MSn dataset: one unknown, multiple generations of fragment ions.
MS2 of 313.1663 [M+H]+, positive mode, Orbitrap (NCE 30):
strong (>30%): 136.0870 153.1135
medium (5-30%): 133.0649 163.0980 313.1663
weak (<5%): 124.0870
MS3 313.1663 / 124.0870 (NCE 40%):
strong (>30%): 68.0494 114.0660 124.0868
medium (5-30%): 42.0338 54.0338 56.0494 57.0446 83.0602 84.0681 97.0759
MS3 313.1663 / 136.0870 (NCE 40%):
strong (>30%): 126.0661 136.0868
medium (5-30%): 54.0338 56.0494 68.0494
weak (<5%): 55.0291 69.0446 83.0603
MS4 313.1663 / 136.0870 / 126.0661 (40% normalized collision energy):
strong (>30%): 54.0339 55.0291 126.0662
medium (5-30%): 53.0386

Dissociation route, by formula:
C17H21N4O2+, minus C11H11NO2 gives C6H10N3+
C17H21N4O2+, minus C10H11NO2 gives C7H10N3+
1. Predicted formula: C17H20N4O2
2. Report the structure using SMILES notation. O=C(NCCc1nnc2n1CCC2)C1CCOc2ccccc21
